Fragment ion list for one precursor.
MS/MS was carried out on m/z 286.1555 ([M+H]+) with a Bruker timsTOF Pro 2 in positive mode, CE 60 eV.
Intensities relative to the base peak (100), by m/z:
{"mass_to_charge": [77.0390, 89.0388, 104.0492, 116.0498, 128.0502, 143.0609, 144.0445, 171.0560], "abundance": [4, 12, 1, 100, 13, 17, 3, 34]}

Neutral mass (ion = [M+H]+): 286.1555 - 1.0073 = 285.1482 Da.
Candidates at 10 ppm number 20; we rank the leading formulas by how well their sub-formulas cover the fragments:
C16H19N3O2 +1.7 ppm, 99%
C7H21FN7O2P +1.4 ppm, 91%
C9H16FN9O +7.2 ppm, 82%
C9H19N9S -0.7 ppm, 63%
C8H23N5O4S +4.0 ppm, 29%
Fragment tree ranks C16H19N3O2 first (+1.7 ppm, RDBE 9).
Fragment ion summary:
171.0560 C10H7N2O+, loss of C6H13NO
143.0609 C9H7N2+, loss of C7H13NO2
128.0502 C9H6N+, loss of C7H14N2O2
77.0390 C6H5+, loss of C10H15N3O2; phenyl
In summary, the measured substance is CC1(CNC(=O)c2c[nH]c(-c3ccccc3)n2)CCCO1, of composition C16H19N3O2.
